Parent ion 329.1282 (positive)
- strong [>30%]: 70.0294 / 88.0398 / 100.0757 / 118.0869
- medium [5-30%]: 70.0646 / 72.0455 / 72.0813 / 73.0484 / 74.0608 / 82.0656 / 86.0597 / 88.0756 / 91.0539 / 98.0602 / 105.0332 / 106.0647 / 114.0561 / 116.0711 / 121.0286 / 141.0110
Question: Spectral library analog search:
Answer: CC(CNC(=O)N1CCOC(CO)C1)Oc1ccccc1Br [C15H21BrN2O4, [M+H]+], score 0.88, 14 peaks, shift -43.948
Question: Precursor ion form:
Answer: [M+H]+
Question: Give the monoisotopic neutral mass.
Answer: 328.1190
Question: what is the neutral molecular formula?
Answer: C15H21ClN2O4
Question: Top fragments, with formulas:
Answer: 118.0869 C5H12NO2+; 114.0561 C5H8NO2+; 100.0757 C5H10NO+; 88.0756 C4H10NO+; 88.0398 C3H6NO2+; 74.0608 C3H8NO+; 72.0455 C3H6NO+; 70.0294 C3H4NO+
Question: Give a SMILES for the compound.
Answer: CC(CNC(=O)N1CCOC(CO)C1)Oc1cccc(Cl)c1
Question: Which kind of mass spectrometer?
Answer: Bruker timsTOF Pro 2
Question: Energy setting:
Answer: 60 eV
Question: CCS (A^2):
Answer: 177.0
